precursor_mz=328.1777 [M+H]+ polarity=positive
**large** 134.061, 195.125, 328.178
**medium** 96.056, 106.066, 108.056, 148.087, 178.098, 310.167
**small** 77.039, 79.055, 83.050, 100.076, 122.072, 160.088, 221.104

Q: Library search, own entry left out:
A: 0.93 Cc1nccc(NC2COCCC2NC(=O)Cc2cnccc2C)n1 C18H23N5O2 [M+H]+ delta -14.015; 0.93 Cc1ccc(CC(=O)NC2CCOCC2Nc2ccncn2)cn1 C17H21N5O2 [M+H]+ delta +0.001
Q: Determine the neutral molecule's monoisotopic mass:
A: 327.1695
Q: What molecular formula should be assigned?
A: C17H21N5O2
Q: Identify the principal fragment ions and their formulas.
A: 195.125 C9H15N4O+, 178.098 C9H12N3O+, 134.061 C8H8NO+, 106.066 C7H8N+, 96.056 C4H6N3+
Q: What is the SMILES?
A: Cc1ncccc1CC(=O)NC1CCOCC1Nc1ccncn1
Q: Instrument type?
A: Bruker timsTOF Pro 2
Q: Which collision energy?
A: stepped 20/40/60 eV
Q: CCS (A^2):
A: 173.6
